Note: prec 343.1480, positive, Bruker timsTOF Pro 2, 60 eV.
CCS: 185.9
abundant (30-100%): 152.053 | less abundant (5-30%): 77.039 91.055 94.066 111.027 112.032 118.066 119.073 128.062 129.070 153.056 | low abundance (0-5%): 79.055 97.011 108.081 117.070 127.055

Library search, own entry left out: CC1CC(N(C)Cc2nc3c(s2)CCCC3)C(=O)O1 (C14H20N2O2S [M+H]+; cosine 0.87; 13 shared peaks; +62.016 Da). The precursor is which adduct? [M+H]+. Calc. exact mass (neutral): 342.1402. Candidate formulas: C15H25ClF2O4 (-0.6 ppm), C11H24ClFN6OS (+0.7 ppm), C19H22N2O2S (+1.5 ppm), C9H20F2N8O2S (+2.7 ppm); 67 CHNOPSFCl formulas within 10 ppm. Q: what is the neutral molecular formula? C19H22N2O2S. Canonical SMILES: c1ccc2c(c1)CCC(O)(C(=O)NCc1nc3c(s1)CCCC3)C2.
